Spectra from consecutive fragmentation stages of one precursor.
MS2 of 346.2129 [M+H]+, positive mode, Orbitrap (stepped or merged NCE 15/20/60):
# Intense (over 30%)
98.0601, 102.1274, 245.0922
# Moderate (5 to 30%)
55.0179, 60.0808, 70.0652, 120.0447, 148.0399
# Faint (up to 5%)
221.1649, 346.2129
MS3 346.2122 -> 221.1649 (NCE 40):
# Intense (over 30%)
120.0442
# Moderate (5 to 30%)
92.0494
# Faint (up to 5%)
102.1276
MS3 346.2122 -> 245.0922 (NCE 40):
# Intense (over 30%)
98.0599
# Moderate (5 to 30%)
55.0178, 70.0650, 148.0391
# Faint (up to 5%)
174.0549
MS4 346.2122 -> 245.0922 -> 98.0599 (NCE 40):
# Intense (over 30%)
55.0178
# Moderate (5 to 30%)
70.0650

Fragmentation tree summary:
C19H28N3O3+ -(C6H7NO2)-> C13H21N2O+
C19H28N3O3+ -(C6H15N)-> C13H13N2O3+ -(C8H5NO2)-> C5H8NO+
Provide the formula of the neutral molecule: C19H27N3O3
Write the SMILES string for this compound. CCCN(C(=O)c1ccccc1NC(=O)C1CCCC(=O)N1)C(C)C
